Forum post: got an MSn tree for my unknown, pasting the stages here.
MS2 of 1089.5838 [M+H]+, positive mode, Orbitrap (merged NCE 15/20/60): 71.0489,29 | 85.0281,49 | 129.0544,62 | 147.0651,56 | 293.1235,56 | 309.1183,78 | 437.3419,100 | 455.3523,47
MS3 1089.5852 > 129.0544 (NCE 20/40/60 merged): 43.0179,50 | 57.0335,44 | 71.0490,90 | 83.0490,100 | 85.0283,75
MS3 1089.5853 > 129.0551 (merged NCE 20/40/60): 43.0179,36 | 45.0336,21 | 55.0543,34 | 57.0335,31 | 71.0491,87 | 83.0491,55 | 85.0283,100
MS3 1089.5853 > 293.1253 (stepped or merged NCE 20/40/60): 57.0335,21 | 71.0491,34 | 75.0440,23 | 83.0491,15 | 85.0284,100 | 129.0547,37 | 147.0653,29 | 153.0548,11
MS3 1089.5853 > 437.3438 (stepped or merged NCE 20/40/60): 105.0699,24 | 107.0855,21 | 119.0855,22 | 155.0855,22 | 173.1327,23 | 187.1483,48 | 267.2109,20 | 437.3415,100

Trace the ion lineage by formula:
C54H89O22+ -(C48H80O19)-> C6H9O3+
C54H89O22+ -(C48H80O19)-> C6H9O3+
What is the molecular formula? C54H88O22
Structure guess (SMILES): CC1OC(OC2C(OC3CCC4(C)C(CCC5(C)C4C=CC46OCC7(CCC(C)(C)CC74)C(OC4OC(C)C(O)C(O)C4O)CC56C)C3(C)CO)OC(CO)C(O)C2OC2OC(CO)C(O)C(O)C2O)C(O)C(O)C1O
